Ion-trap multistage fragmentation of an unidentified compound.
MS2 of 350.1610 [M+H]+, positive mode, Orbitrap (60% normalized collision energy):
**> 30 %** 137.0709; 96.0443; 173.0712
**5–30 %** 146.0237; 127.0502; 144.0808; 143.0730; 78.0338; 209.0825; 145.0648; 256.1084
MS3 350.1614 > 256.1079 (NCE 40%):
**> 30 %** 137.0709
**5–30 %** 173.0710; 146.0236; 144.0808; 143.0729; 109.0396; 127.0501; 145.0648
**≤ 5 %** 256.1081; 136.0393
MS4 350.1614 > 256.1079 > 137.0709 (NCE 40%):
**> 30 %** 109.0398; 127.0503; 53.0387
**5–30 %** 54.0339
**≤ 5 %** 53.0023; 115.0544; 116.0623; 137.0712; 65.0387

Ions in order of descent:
C19H20N5O2+ -(C5H6N2)-> C14H14N3O2+ -(C7H5NO)-> C7H9N2O+
FORMULA	C19H19N5O2
SMILES	CCn1nc(C)cc1C(=O)Nc1cccc(C(=O)Nc2ccccn2)c1
